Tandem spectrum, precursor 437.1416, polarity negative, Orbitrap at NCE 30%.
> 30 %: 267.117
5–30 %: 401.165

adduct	[M+Cl]-
neutral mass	402.1726
formula	C20H26N4O3S
precursor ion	C20H26ClN4O3S-
smiles	CC1CC(C)CN(S(=O)(=O)c2ccc(NC(=O)NCc3cccnc3)cc2)C1
